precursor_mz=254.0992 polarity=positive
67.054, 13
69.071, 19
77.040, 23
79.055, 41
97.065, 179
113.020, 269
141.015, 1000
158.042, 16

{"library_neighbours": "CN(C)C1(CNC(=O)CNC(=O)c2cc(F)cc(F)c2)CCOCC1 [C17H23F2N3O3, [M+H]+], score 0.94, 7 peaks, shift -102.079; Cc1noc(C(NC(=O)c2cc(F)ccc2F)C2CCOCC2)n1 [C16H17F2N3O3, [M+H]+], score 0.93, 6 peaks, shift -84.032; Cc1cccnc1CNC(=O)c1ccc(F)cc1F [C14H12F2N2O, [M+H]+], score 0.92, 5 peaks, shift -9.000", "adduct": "[M+H-H2O]+", "formula": "C13H15F2NO3", "groups": "amide, alcohol, benzene ring, aryl fluoride", "smiles": "O=C(NCC1(O)CCOCC1)c1cc(F)ccc1F", "instrument": "Bruker timsTOF Pro 2", "collision_energy": "40 eV", "ccs": "151.7"}
